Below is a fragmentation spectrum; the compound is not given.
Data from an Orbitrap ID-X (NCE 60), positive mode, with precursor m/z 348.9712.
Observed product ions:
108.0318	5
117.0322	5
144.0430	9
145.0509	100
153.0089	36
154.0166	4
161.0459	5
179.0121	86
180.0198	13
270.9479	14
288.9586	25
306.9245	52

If [M+H]+ is correct, the neutral compound is 348.9712 - 1.0073 = 347.9639 Da.
Allowing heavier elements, C10H10ClIN4 fits at +0.1 ppm (RDBE 7).
Main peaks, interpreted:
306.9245 C7H5ClIN4+, loss of propene (C3H6)
270.9479 C7H4IN4+, loss of C3H7Cl
180.0198 C7H5ClN4+, loss of C3H6I
179.0121 C7H4ClN4+, loss of C3H7I
145.0509 C7H5N4+, loss of C3H6ClI
Substructure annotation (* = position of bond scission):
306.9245 *n1cc(-c2ccnc(Cl)n2)c(I)n1
270.9479 *c1nccc(-c2cn(*)nc2I)n1
180.0198 *c1nn(*)cc1-c1ccnc(Cl)n1
179.0121 *c1nn(*)cc1-c1ccnc(Cl)n1
Correct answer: CC(C)n1cc(-c2ccnc(Cl)n2)c(I)n1 with formula C10H10ClIN4
